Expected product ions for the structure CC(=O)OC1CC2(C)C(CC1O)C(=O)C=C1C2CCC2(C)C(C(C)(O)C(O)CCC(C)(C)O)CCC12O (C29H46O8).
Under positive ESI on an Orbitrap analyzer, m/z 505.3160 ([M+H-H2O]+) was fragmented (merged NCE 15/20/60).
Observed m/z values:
| m/z | rel. int. | ion |
|---|---|---|
| 81.0695 | 47 | C6H9+ |
| 99.0800 | 15 | C6H11O+ |
| 127.1112 | 8 | C8H15O+ |
| 143.1063 | 9 | C8H15O2+ |
| 225.1274 | 8 | C16H17O+ |
| 265.1585 | 8 | C19H21O+ |
| 283.1694 | 8 | C19H23O2+ |
| 343.1899 | 100 | C21H27O4+ |
| 345.2056 | 14 | C21H29O4+ |
| 451.2835 | 22 | C29H39O4+ |
| 469.2941 | 34 | C29H41O5+ |
| 505.3152 | 17 | C29H45O7+ |
